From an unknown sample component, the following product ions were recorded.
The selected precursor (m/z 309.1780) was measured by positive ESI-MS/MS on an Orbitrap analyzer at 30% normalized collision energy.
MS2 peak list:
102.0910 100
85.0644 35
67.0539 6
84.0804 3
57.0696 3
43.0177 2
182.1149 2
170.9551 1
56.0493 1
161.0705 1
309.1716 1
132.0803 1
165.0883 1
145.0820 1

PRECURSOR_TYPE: [M+H]+. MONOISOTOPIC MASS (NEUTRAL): 308.1712. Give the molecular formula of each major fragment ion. 102.0910 C5H12NO+, 85.0644 C5H9O+, 84.0804 C5H10N+, 67.0539 C5H7+. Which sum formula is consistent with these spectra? C14H23F3N2O2. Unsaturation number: 3. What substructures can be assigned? urea, trifluoromethyl. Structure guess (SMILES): O1CCCC1CNC(=O)NCC1CCCC(C(F)(F)F)C1.
